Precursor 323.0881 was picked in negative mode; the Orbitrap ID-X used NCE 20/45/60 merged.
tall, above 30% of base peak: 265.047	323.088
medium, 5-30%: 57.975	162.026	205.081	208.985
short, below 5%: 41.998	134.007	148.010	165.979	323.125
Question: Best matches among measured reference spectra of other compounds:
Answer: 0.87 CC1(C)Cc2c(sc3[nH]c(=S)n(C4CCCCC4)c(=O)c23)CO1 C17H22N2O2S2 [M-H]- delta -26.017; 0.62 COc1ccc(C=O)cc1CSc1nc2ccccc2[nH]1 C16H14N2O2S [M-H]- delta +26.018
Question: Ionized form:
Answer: [M-H]-
Question: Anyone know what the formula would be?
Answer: C15H20N2O2S2
Question: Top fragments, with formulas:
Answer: 265.047 C12H13N2OS2-; 208.985 C8H5N2OS2-
Question: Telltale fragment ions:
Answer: 41.998 = cyanate
Question: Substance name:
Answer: 3-isobutyl-6,6-dimethyl-2-thioxo-1,2,3,5,6,8-hexahydro-4H-pyrano[4',3':4,5]thieno[2,3-d]pyrimidin-4-one
Question: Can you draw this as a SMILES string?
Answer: CC(C)Cn1c(=S)[nH]c2sc3c(c2c1=O)CC(C)(C)OC3
